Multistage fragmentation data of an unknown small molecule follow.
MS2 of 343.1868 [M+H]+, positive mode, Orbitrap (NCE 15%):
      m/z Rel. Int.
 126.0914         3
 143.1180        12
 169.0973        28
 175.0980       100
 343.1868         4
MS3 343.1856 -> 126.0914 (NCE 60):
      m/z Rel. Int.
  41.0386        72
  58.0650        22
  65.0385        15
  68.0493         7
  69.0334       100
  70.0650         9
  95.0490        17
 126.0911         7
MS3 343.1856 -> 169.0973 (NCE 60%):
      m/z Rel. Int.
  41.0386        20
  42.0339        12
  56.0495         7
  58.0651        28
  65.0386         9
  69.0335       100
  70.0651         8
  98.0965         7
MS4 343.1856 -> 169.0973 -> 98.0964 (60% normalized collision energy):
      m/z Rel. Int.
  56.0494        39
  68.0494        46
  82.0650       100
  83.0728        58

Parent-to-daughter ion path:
C17H23N6O2+ -(C10H11N5O)-> C7H12NO+
C17H23N6O2+ -(C9H10N4)-> C8H13N2O2+ -(C2HNO2)-> C6H12N+
FORMULA	C17H22N6O2
SMILES	C1CCN(CC(C)NC(=O)Nc2cccc(-c3n[nH]c(C)n3)c2)C1=O
